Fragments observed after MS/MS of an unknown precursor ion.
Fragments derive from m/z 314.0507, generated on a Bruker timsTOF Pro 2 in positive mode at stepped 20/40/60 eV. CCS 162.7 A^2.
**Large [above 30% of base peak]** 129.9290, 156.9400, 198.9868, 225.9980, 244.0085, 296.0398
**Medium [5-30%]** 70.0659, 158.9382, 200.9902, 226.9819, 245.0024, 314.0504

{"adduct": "[M+H]+", "formula": "C12H16BrN3O2", "smiles": "C(O)C(C=C)NC(=O)c1nc(C(C)C)ncc1Br"}
